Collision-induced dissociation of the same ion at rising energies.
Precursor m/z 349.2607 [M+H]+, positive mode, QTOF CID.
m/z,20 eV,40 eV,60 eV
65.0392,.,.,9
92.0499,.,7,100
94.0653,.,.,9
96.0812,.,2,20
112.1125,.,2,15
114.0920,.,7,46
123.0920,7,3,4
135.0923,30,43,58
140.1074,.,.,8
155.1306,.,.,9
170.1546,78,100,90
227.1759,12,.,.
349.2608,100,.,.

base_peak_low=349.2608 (C19H33N4O2+); base_peak_high=92.0499 (C6H6N+)
Annotated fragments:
227.1759 C12H23N2O2+; 170.1546 C10H20NO+; 135.0923 C8H11N2+; 114.0920 C6H12NO+; 112.1125 C7H14N+; 96.0812 C6H10N+; 92.0499 C6H6N+
What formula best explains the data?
C19H32N4O2
Compound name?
N-{[2-(dimethylamino)pyridin-3-yl]methyl}-2-(2,6-dimethylmorpholin-4-yl)-3-methylbutanamide
In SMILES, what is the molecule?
CC1CN(C(C(=O)NCc2cccnc2N(C)C)C(C)C)CC(C)O1
